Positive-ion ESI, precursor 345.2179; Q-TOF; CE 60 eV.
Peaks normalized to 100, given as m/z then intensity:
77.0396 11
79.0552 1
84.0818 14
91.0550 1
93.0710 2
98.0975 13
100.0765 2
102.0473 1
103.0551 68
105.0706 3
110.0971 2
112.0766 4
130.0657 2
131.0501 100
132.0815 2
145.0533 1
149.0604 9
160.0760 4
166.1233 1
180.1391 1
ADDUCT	[M+H]+
NEUTRAL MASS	344.2100
CANDIDATE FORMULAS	C20H28N2O3 (+1.8 ppm), C18H30F2N2S (+2.5 ppm), C18H33O4P (-3.0 ppm), C14H29N6O2P (+4.8 ppm); 27 CHNOPSFCl formulas within 10 ppm
FORMULA	C20H28N2O3
DIAGNOSTIC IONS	84.0818 = tetrahydropyridinium (piperidine type); 77.0396 = phenyl
GROUPS	carboxylic acid; lactam; tertiary amine; benzene ring; piperidine
SMILES	C1CN(CCc2ccccc2C(=O)O)CCC1CN1CCCCC1=O
